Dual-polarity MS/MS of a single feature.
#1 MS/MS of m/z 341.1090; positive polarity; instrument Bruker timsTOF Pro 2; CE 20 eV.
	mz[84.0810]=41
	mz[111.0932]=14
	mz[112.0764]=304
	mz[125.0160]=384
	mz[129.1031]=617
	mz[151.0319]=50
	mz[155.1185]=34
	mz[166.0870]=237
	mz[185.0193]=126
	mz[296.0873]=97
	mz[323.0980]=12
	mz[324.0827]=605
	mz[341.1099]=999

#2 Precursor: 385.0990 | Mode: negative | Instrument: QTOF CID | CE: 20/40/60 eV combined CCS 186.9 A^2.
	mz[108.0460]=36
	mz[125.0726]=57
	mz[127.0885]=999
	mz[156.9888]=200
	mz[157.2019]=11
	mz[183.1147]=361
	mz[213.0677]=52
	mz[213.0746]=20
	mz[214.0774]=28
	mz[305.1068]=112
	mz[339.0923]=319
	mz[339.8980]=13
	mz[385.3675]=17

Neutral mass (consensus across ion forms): 340.1017 from 341.1090 as [M+H]+, 340.1008 from 385.0990 as [M+HCOO]-
Formula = C16H21ClN2O2S
Fragments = from the [M+H]+ precursor, 324.0827 C16H19ClNO2S+; 166.0870 C9H12NO2+; 129.1031 C6H13N2O+; 125.0160 C7H6Cl+; 112.0764 C6H10NO+
Smiles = CC(SCc1cccc(Cl)c1)C(=O)N1CCCC(C(N)=O)C1
